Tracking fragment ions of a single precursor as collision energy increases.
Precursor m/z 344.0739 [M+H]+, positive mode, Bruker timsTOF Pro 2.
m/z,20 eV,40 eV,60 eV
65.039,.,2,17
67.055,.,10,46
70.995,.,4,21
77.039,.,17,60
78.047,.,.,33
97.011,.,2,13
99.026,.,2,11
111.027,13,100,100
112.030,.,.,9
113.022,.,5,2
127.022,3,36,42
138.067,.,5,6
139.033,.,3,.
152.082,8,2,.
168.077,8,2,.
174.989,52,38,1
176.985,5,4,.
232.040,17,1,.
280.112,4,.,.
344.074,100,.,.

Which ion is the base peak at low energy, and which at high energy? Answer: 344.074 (C13H18N3O4S2+) and 111.027 (C6H7S+), respectively.
1. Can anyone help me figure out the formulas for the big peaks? 232.040 C7H10N3O4S+; 174.989 C6H7O2S2+; 111.027 C6H7S+; 99.026 C5H7S+; 97.011 C5H5S+
2. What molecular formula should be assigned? C13H17N3O4S2
3. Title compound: 4-[(2,5-dimethylthiophen-3-yl)sulfonyl]-2-(5-methyl-1,3,4-oxadiazol-2-yl)morpholine
4. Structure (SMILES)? Cc1nnc(C2CN(S(=O)(=O)c3cc(C)sc3C)CCO2)o1
